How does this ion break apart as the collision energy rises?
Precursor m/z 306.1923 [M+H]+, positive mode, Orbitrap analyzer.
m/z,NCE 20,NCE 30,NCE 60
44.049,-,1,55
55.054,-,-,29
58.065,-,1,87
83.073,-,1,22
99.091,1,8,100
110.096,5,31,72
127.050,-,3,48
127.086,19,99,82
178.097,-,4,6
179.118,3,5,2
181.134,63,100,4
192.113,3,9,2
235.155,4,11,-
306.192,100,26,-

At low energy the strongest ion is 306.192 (C15H24N5O2+), but at high energy 99.091 (C5H11N2+) outgrows it.
Candidate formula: C15H23N5O2. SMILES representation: N1(C2CCN(C)C2=O)CCC(NC(=O)c2cn(C)cn2)CC1.
